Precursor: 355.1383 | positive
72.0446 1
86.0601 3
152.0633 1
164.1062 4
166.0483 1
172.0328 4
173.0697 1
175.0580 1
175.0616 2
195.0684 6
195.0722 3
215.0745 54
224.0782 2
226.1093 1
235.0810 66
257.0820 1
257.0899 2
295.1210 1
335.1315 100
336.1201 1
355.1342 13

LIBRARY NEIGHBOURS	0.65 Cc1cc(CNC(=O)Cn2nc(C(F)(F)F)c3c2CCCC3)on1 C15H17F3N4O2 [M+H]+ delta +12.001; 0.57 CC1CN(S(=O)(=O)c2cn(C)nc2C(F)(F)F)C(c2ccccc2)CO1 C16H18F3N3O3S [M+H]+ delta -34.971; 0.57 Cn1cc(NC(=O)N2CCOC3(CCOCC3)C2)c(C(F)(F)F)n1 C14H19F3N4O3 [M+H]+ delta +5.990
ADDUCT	[M+H]+
CANDIDATE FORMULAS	C19H19FN4S (-1.2 ppm), C16H17F3N4O2 (+1.9 ppm), C13H19ClN8O2 (-2.6 ppm), C13H26N2O5S2 (+7.7 ppm); 83 CHNOPSFCl formulas within 10 ppm
FORMULA	C16H17F3N4O2
SMILES	C1COCC(c2ccccc2)N1C(=O)Nc1cn(C)nc1C(F)(F)F
INSTRUMENT	Bruker timsTOF Pro 2
COLLISION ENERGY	20 eV
CCS	174.1
